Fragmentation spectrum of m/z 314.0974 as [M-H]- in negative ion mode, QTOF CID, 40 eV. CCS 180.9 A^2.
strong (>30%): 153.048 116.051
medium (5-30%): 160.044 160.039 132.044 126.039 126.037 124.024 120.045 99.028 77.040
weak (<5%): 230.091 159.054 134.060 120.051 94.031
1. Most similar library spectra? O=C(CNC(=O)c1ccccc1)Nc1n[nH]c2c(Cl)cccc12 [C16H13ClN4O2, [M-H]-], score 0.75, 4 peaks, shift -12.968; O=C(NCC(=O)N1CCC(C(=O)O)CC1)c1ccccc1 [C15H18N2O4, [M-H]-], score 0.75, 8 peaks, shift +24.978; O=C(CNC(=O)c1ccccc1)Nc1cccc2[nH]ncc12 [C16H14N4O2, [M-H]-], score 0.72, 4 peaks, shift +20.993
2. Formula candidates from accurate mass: C16H17N3O2S (+1.7 ppm), C8H22ClN7S2 (-6.3 ppm), C17H18NO3P (+7.1 ppm), C12H23ClFNO3S (-7.8 ppm), C13H21N3O2S2 (-9.0 ppm); 48 CHNOPSFCl formulas within 10 ppm
3. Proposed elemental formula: C16H17N3O2S
4. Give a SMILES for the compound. c1(C2CC2)nc(CNC(=O)CNC(=O)c2ccccc2)cs1
5. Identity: N-[(2-cyclopropyl-1,3-thiazol-4-yl)methyl]-2-(phenylformamido)acetamide
